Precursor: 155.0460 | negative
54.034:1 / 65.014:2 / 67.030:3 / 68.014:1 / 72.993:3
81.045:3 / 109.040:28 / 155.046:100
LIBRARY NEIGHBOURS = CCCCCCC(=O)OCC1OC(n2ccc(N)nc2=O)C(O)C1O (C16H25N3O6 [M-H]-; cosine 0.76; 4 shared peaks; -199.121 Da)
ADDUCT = [M-H]-
CANDIDATE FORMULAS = C4H10F2N2S (0.0 ppm), C6H8N2O3 (-1.4 ppm)
FORMULA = C6H8N2O3
NEUTRAL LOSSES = CH2O2 (formic acid (or H2O + CO)) to 109.040
SMILES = Cn1cncc1C(O)C(=O)O
INSTRUMENT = Orbitrap ID-X, MSn scans merged into one pseudo-MS2
COLLISION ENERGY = merged NCE 20/30/40/60
